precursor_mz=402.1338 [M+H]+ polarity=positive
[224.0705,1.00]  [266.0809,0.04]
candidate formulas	C24H19NO5 (+0.5 ppm), C11H22Cl2FN9O2 (+1.9 ppm), C25H15N5O (-2.8 ppm), C12H22F3N7OS2 (-3.5 ppm), C14H25FNO9P (+3.6 ppm); 73 CHNOPSFCl formulas within 5 ppm
formula	C24H19NO5
precursor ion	C24H20NO5+
fragments	266.0809 C16H12NO3+; 224.0705 C14H10NO2+
class	Benzenoids > Phenol esters
smiles	CC(=O)Oc1ccc(C2(c3ccc(OC(C)=O)cc3)C(=O)Nc3ccccc32)cc1
name	Oxyphenisatin acetate
instrument	Orbitrap ID-X
collision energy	20% (normalized)
